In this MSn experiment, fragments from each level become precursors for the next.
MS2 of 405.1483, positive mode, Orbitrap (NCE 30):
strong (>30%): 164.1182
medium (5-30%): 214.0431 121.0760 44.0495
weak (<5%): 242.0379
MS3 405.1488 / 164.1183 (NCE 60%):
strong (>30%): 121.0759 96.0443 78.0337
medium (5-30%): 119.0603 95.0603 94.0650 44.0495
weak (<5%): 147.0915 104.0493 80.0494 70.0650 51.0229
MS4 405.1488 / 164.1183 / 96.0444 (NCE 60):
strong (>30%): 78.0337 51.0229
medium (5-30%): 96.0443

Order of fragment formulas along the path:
C20H23ClFN4O2+, minus C11H9ClFNO2 gives C9H14N3+
Determine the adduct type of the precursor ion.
[M+H]+
Assigned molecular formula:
C20H22ClFN4O2
Structure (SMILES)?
CC(NC(=O)Cc1c(F)cccc1Cl)C(=O)N1CCN(c2ccccn2)CC1
Compound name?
2-(2-CHLORO-6-FLUOROPHENYL)-N-{1-OXO-1-[4-(PYRIDIN-2-YL)PIPERAZIN-1-YL]PROPAN-2-YL}ACETAMIDE
